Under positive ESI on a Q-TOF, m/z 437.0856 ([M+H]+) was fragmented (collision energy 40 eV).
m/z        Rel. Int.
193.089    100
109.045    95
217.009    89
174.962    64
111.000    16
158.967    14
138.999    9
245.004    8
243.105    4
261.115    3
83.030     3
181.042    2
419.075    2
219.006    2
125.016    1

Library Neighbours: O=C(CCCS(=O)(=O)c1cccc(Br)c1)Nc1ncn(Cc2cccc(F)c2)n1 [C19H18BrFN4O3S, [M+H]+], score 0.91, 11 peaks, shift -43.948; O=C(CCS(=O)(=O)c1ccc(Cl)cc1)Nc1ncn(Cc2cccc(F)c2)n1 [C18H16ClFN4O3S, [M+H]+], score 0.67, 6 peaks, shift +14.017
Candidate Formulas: C19H18ClFN4O3S (+2.5 ppm), C15H17ClN10S2 (+3.6 ppm), C24H20O4S2 (-4.5 ppm), C16H22ClFN4O3S2 (-5.2 ppm); 331 CHNOPSFCl formulas within 10 ppm
Formula: C19H18ClFN4O3S
Fragments: 174.962 C6H4ClO2S+; 158.967 C6H4ClOS+; 109.045 C7H6F+
Diagnostic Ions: 109.045 = fluorobenzyl
Smiles: O=C(CCCS(=O)(=O)c1ccc(Cl)cc1)Nc1ncn(Cc2cccc(F)c2)n1
Name: 4-(4-chlorobenzenesulfonyl)-N-{1-[(3-fluorophenyl)methyl]-1H-1,2,4-triazol-3-yl}butanamide
